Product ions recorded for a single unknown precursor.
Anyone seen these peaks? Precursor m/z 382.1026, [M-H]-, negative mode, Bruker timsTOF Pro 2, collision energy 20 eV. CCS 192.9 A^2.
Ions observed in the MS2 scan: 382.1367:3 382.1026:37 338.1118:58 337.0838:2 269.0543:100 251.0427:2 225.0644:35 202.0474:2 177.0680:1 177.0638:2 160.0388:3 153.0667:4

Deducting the [M-H]- adduct from the precursor gives 382.1026 + 1.0073 = 383.1099 Da.
Of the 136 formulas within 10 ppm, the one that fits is C17H16F3N3O4 (+1.5 ppm, RDBE 10).
Main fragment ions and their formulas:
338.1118 C16H15F3N3O2-, loss of carbon dioxide (CO2)
225.0644 C11H8F3N2-, loss of C6H7NO4
Hence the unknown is Cc1c(C(=O)N2CCOCC2C(=O)O)cnn1-c1cccc(C(F)(F)F)c1, corresponding to C17H16F3N3O4.
